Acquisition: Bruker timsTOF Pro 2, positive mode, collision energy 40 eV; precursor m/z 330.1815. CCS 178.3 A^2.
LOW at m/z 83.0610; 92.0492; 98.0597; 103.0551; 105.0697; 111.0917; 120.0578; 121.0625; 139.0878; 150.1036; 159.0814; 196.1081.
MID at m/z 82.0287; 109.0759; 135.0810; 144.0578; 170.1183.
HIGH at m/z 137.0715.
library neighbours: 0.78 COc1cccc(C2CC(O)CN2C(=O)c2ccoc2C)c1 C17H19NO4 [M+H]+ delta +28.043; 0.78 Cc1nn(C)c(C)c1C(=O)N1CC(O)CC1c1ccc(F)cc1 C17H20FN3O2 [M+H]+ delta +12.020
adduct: [M+H]+
formula: C18H23N3O3
precursor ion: C18H24N3O3+
smiles: c1(C(=O)N2CC(O)CC2c2cccc(OC)c2)cn(C)nc1CC
